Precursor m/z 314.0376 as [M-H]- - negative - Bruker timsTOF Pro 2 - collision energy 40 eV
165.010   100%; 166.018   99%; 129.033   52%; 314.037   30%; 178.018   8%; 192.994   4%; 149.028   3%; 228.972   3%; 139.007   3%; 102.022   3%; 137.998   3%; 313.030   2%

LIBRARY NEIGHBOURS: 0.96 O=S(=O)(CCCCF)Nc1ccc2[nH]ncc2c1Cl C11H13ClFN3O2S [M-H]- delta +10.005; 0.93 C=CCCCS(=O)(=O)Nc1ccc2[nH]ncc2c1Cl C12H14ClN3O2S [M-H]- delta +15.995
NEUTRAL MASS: 315.0444
CANDIDATE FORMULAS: C12H14ClN3O3S (+1.4 ppm), C8H4F3N9O2 (+2.8 ppm), C18H9N3OS (-5.6 ppm); 68 CHNOPSFCl formulas within 10 ppm
FORMULA: C12H14ClN3O3S
SMILES: COCC1(S(=O)(=O)Nc2ccc3[nH]ncc3c2Cl)CC1
NAME: N-(4-chloro-1H-indazol-5-yl)-1-(methoxymethyl)cyclopropane-1-sulfonamide
